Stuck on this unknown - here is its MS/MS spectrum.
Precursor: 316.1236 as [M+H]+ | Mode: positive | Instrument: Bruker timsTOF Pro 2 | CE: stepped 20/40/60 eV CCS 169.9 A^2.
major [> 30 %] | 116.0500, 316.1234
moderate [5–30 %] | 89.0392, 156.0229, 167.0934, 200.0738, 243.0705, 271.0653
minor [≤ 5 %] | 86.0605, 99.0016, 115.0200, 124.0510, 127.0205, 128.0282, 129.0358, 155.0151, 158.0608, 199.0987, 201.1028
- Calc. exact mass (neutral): 315.1154
- Calculated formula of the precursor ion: C15H18N5OS+
- Formula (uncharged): C15H17N5OS
- What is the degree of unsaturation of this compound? 10
- Top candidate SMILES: C(=O)(Cn1c(C)nnc1SCc1ccccc1C#N)N(C)C
- Name: 2-(3-{[(2-cyanophenyl)methyl]sulfanyl}-5-methyl-4H-1,2,4-triazol-4-yl)-N,N-dimethylacetamide
